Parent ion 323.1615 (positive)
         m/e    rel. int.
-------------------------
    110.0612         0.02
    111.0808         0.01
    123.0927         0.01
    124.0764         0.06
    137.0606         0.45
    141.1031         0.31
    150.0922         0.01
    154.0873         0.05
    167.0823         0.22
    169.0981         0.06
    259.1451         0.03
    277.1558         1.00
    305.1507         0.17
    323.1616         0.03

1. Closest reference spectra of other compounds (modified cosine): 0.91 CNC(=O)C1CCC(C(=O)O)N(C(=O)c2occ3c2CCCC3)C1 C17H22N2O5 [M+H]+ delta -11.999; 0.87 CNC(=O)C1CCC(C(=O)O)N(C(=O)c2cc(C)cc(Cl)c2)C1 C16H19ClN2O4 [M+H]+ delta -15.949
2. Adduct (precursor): [M+H]+
3. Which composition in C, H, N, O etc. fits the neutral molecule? C16H22N2O5
4. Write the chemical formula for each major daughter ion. 305.1507 C16H21N2O4+, 277.1558 C15H21N2O3+, 167.0823 C8H11N2O2+, 141.1031 C7H13N2O+, 137.0606 C8H9O2+
5. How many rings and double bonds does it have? 7
6. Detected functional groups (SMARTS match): carboxylic acid, amide, piperidine, furan
7. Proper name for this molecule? (2S,5S)-1-(5-ethyl-4-methylfuran-2-carbonyl)-5-(methylcarbamoyl)piperidine-2-carboxylic acid
8. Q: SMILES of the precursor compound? CCc1oc(C(=O)N2CC(C(=O)NC)CCC2C(=O)O)cc1C
9. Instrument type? Bruker timsTOF Pro 2
10. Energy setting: 20 eV
11. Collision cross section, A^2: 172.4
